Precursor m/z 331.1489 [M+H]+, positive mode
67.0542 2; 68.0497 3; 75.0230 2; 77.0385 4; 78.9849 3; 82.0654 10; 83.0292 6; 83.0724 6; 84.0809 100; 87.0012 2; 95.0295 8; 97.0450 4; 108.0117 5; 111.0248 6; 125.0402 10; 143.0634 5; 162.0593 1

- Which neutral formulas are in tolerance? C15H23FN2O3S (+0.9 ppm), C14H25ClF2O4 (+2.1 ppm), C17H24ClFO3 (+5.5 ppm), C15H26ClF3S (+6.2 ppm); 57 CHNOPSFCl formulas within 10 ppm
- What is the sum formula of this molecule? C15H23FN2O3S
- What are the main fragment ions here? 125.0402 C7H6FO+, 111.0248 C6H4FO+, 108.0117 C2H6NO2S+, 95.0295 C6H4F+, 84.0809 C5H10N+, 83.0724 C5H9N+, 83.0292 C5H4F+, 82.0654 C5H8N+
- Write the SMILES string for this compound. CC(COc1ccc(F)cc1)NC1CCN(S(C)(=O)=O)CC1
- Instrument: Bruker timsTOF Pro 2
- Collision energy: 60 eV
- Collision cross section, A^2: 174.7
